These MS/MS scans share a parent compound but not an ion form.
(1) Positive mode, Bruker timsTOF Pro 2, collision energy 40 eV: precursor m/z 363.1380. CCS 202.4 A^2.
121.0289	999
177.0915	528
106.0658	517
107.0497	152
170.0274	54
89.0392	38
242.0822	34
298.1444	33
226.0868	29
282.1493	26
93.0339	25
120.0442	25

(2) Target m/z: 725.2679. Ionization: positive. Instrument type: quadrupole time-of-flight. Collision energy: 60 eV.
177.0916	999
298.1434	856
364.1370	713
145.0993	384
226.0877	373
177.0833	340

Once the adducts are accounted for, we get 362.1307 from 363.1380 as [M+H]+, 362.1303 from 725.2679 as [2M+H]+.
Q: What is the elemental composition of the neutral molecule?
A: C18H22N2O4S
Q: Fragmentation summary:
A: from the [2M+H]+ precursor, 226.0877 C14H12NO2+; 177.0916 C11H13O2+
Q: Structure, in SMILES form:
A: CC(C)COc1ccc(C(=O)NCc2ccc(S(N)(=O)=O)cc2)cc1
Q: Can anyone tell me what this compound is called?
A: 4-(2-methylpropoxy)-N-[(4-sulfamoylphenyl)methyl]benzamide
